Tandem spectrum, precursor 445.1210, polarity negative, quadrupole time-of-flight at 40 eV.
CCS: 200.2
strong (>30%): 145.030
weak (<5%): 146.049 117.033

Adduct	[M+HCOO]-
Formula	C21H18F2N2O4
Precursor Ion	C22H19F2N2O6-
Fragments	145.030 C9H5O2-
Smiles	O=C(NC1CCN(c2ccccc2OC(F)F)C1)c1cc(=O)c2ccccc2o1
Name	N-{1-[2-(difluoromethoxy)phenyl]pyrrolidin-3-yl}-4-oxo-4H-chromene-2-carboxamide
